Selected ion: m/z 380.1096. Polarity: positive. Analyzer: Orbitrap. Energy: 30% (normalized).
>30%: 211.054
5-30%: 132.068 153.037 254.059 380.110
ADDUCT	[M+H]+
CANDIDATE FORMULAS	C17H21N3O3S2 (-0.3 ppm), C16H17N3O8 (+2.0 ppm), C10H24ClFN5O3PS (+3.5 ppm), C13H21ClF3NO6 (+3.6 ppm); 66 CHNOPSFCl formulas within 5 ppm
FORMULA	C17H21N3O3S2
FRAGMENTS	254.059 C10H12N3O3S+, 211.054 C9H11N2O2S+, 153.037 C8H9OS+, 132.068 C8H8N2+
RDBE	9
SMILES	CCCc1cc(C(=O)NN=C(C)c2ccc(NS(C)(=O)=O)cc2)cs1
